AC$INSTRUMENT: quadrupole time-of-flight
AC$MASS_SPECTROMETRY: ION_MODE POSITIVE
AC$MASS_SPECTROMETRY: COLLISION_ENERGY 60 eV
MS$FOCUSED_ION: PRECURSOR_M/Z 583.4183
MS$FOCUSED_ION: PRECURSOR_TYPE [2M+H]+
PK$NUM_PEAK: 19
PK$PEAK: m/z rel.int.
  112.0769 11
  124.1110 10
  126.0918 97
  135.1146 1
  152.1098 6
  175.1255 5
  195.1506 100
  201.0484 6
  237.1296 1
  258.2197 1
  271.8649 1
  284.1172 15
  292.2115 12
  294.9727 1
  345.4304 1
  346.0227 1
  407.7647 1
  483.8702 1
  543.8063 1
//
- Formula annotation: C15H25N5O
- Groups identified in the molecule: amide, secondary amine, piperidine
- Structure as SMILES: C(=O)(NCCn1cnnc1CC)C1CCCNC1C1CC1
